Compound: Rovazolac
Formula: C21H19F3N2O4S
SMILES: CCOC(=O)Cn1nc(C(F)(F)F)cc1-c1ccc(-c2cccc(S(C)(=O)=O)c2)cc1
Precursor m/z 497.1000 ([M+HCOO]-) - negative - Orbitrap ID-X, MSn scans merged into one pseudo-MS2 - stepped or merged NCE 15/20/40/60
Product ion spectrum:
dominant (over 30%)	44.9978 405.0514 451.0936
intermediate (5 to 30%)	326.0659 336.0568 358.0548
minor (up to 5%)	306.0601
